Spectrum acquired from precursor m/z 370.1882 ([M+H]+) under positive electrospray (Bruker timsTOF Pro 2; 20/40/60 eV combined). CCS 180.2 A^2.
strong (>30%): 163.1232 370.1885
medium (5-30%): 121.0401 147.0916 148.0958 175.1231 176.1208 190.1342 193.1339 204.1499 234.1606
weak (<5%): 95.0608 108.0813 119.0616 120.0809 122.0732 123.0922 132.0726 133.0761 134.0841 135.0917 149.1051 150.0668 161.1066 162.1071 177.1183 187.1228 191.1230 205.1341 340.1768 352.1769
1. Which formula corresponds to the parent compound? C19H23N5O3
2. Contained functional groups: tertiary amine, furan, imidazole
3. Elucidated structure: CCn1cnc2c1CCN(Cc1nc(-c3ccoc3)no1)C21CCOCC1
